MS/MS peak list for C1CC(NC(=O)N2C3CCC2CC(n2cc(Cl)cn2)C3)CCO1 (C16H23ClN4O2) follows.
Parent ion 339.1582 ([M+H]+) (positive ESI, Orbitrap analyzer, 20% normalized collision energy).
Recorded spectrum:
mz,intensity,formula
93.070,3,C7H9+
110.096,38,C7H12N+
212.095,68,C10H15ClN3+
237.160,4,C13H21N2O2+
238.074,100,C11H13ClN3O+
339.158,52,C16H24ClN4O2+
